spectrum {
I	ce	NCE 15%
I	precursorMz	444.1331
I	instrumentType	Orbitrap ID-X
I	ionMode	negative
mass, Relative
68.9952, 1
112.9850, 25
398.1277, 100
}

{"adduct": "[M+HCOO]-", "candidate_formulas": "C21H22ClN3O3 (-0.2 ppm), C15H27Cl2F4NO2 (-1.5 ppm), C17H20F3N5OS (+2.1 ppm); 68 CHNOPSFCl formulas within 5 ppm", "formula": "C21H22ClN3O3"}
